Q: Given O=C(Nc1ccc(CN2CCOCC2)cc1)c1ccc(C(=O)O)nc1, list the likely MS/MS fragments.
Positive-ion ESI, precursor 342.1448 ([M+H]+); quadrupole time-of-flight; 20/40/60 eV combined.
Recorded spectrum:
78.035 = 0.10 C5H4N+
104.014 = 0.02 C6H2NO+
106.029 = 0.16 C6H4NO+
106.066 = 0.03 C7H8N+
107.051 = 0.07
122.024 = 0.12 C6H4NO2+
150.019 = 0.31 C7H4NO3+
183.092 = 0.18 C12H11N2+
209.073 = 0.02 C13H9N2O+
211.088 = 0.14 C13H11N2O+
255.078 = 1.00 C14H11N2O3+
342.146 = 0.02 C18H20N3O4+
